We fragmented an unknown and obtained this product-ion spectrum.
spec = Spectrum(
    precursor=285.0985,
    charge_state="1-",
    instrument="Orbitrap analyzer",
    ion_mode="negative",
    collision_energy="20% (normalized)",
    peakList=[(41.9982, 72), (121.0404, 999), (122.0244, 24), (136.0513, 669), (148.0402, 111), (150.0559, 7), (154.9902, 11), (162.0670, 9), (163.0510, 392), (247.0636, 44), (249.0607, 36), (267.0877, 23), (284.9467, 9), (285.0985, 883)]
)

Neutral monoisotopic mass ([M-H]-): 285.0985 + 1.0073 = 286.1058 Da
My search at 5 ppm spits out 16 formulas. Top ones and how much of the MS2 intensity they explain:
C9H15ClN8O +0.1 ppm, 96%
C8H15N8O2P +0.8 ppm, 96%
C14H14N4O3 -2.8 ppm, 96%
Result: C14H14N4O3 (-2.8 ppm, RDBE 10). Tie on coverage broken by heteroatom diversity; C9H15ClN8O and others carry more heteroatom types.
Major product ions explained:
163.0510 C8H7N2O2-, loss of C6H6N2O
148.0402 C8H6NO2-, loss of C6H7N3O
136.0513 C6H6N3O-, loss of C8H7NO2
121.0404 C6H5N2O-, loss of C8H8N2O2
41.9982 CNO-, loss of C13H13N3O2; cyanate
Here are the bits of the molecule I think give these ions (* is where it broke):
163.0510 *N=Cc1c(CO)cnc(C)c1O
121.0404 *NC(=O)c1ccncc1
The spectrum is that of Pyridoxal isonicotinoyl hydrazone, C14H14N4O3, SMILES Cc1ncc(CO)c(C=NNC(=O)c2ccncc2)c1O.
